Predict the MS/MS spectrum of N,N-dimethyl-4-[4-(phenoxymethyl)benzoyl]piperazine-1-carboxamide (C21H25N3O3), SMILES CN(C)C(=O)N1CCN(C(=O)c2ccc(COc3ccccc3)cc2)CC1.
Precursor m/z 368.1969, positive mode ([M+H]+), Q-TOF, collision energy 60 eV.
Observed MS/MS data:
high (>30%): 90.047 [C7H6+] / 118.042
mid (5-30%): 72.044 [C3H6NO+] / 89.039 [C7H5+]
low (<5%): 155.085 [C12H11+] / 165.071 [C13H9+]
